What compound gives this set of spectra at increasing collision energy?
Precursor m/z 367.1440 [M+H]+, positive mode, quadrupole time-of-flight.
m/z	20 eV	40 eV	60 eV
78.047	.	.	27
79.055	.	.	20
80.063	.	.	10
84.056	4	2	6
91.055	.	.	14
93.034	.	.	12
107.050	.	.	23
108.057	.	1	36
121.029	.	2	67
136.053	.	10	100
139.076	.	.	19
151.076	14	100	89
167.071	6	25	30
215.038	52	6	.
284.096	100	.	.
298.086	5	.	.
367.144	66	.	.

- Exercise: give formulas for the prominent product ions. 284.096 C13H18NO4S+; 215.038 C9H11O4S+; 151.076 C9H11O2+; 139.076 C8H11O2+; 107.050 C7H7O+; 91.055 C7H7+
- Identify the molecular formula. C16H22N4O4S
- Which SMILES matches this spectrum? COc1cc(C)c(S(=O)(=O)N2CCCC2c2nncn2C)cc1OC
- What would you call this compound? 3-[1-(4,5-dimethoxy-2-methylbenzenesulfonyl)pyrrolidin-2-yl]-4-methyl-4H-1,2,4-triazole
